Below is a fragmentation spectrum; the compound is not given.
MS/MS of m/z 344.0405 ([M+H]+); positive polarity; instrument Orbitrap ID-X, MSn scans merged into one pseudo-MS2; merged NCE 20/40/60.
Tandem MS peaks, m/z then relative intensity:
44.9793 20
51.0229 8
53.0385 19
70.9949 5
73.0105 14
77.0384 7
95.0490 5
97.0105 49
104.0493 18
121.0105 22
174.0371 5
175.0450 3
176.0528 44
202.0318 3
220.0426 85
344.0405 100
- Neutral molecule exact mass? 343.0337
- Elemental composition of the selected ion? C17H14NO3S2+
- MS2 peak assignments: 220.0426 C11H10NO2S+, 176.0528 C10H10NS+, 174.0371 C10H8NS+, 97.0105 C5H5S+, 77.0384 C6H5+
- Calculated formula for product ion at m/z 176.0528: C10H10NS+
- If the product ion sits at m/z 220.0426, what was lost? C6H4OS
- What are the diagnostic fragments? 77.0384 = phenyl
- Which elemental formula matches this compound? C17H13NO3S2
- Equivalents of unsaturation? 12
- Structural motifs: ester; ketone; benzene ring; thiophene; thiazole
- Compound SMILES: Cc1nc(-c2ccccc2)sc1C(=O)OCC(=O)c1cccs1
